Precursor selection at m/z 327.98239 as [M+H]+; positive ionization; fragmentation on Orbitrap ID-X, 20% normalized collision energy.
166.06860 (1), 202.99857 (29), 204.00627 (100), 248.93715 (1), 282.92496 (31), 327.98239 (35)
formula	C13H14BrNS2
fragments	282.92496 C11H8BrS2+, 204.00627 C11H8S2+, 202.99857 C11H7S2+
groups	tertiary amine; benzene ring; thiophene; aryl bromide
smiles	N(C)(C)Cc1ccccc1Sc1ccc(Br)s1
name	N-{2-[(5-bromo-2-thienyl)sulfanyl]benzyl}-N,N-dimethylamine
